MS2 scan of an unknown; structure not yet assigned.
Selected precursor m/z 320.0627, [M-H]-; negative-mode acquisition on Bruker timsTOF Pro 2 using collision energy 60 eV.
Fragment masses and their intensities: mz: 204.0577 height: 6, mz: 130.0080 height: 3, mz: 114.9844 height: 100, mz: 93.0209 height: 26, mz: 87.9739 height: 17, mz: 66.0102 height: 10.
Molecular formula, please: C13H12FN5O2S. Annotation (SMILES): n1cn(Cc2nc(-c3ccc(C)c(F)c3)no2)c(S(C)=O)n1.
